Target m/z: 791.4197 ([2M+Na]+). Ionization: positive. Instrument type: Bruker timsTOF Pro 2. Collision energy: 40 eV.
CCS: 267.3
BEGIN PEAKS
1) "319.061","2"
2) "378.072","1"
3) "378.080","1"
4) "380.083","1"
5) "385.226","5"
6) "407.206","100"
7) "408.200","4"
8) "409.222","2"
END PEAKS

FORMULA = C21H28N4O3
FRAGMENTS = 407.206 C21H28N4NaO3+
SMILES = COCCn1ccc(NC(=O)C2CCCN(C(=O)c3cc(C)cc(C)c3)C2)n1
